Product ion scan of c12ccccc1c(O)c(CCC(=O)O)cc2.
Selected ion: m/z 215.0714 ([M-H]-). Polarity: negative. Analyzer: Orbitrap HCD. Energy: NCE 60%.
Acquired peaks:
intense at m/z 41.0029 [C2HO-] / 143.0497 [C10H7O-] / 156.0575 [C11H8O-] / 171.0809 [C12H11O-].
moderate at m/z 59.0134 [C2H3O2-] / 169.0654 [C12H9O-] / 188.0473.
